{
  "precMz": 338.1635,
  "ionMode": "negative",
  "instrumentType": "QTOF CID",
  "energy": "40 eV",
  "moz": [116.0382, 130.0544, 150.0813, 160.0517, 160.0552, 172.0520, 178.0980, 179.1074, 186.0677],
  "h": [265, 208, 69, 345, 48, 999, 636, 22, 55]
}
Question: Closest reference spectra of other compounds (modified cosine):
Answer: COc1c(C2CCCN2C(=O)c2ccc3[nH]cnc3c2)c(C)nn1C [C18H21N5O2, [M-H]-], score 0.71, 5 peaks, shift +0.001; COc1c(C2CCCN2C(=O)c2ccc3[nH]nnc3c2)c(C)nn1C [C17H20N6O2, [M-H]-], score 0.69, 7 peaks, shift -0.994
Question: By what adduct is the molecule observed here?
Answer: [M-H]-
Question: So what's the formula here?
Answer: C18H21N5O2
Question: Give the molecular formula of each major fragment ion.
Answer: 178.0980 C9H12N3O-; 172.0520 C9H6N3O-; 160.0517 C8H6N3O-; 130.0544 C8H6N2-; 116.0382 C7H4N2-
Question: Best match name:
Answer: 4-[2-(5-methoxy-1,3-dimethyl-1H-pyrazol-4-yl)pyrrolidine-1-carbonyl]-1H-indazole
Question: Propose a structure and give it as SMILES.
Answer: COc1c(C2CCCN2C(=O)c2cccc3[nH]ncc23)c(C)nn1C
